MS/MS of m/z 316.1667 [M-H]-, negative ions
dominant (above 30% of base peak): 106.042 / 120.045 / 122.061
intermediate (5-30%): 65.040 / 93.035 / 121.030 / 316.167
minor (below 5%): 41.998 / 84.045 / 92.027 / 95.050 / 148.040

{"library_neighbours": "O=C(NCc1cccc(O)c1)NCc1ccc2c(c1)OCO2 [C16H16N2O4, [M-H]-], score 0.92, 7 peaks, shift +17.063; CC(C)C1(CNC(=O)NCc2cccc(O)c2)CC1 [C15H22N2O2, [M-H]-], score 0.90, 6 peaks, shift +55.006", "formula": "C17H23N3O3", "diagnostic_ions": "41.998 = cyanate", "smiles": "O=C(NCc1cccc(O)c1)NC1CCN(C(=O)C2CC2)CC1", "instrument": "Orbitrap ID-X, MSn scans merged into one pseudo-MS2", "collision_energy": "merged NCE 20/40/45/60"}
